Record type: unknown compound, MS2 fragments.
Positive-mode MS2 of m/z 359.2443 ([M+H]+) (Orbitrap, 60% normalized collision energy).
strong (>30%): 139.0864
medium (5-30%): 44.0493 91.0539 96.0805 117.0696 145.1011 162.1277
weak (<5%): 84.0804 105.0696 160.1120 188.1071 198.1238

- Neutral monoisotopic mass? 358.2369
- Which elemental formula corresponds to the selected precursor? C20H31N4O2+
- Peak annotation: 145.1011 C11H13+, 139.0864 C7H11N2O+, 91.0539 C7H7+
- Informative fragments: 91.0539 = benzyl/tropylium, 84.0804 = tetrahydropyridinium (piperidine type)
- Composition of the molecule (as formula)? C20H30N4O2
- Number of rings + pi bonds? 8
- Functional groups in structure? amide, tertiary amine, urea, benzene ring, piperidine
- Translate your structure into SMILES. c1cccc(C2CCN(C(=O)NC3CCN(CC(=O)NC)CC3)CC2)c1
